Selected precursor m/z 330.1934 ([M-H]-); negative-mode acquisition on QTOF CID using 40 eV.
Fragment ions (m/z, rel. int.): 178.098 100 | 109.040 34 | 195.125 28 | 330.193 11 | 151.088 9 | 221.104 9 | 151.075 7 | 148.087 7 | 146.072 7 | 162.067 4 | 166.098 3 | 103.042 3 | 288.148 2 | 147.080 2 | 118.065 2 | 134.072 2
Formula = C17H25N5O2
Name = 2-[3-(methoxymethyl)-1H-1,2,4-triazol-5-yl]-1-[1-(propan-2-yl)-1H-pyrrole-2-carbonyl]piperidine
Smiles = c1(C(=O)N2CCCCC2c2nc(COC)n[nH]2)cccn1C(C)C
